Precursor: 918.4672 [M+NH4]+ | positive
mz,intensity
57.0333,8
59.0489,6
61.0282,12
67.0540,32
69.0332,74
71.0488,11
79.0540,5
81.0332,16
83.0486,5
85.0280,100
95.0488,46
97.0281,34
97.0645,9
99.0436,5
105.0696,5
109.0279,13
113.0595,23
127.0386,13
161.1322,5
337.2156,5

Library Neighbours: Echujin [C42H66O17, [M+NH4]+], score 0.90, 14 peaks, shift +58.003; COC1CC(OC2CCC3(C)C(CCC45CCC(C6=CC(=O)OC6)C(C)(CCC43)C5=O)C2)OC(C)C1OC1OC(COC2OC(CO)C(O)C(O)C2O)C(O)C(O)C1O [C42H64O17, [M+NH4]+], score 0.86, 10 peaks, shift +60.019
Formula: C44H68O19
Fragments: 97.0281 C5H5O2+; 85.0280 C4H5O2+; 69.0332 C4H5O+
Class: Steroids and steroid derivatives / Steroid lactones
Smiles: COC1CC(OC2CCC3(C)C(CCC4C3CCC3(C)C(C5=CC(=O)OC5)C(OC(C)=O)CC43O)C2)OC(C)C1OC1OC(COC2OC(CO)C(O)C(O)C2O)C(O)C(O)C1O
Name: challenge-055
Instrument: Orbitrap ID-X
Collision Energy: NCE 60%
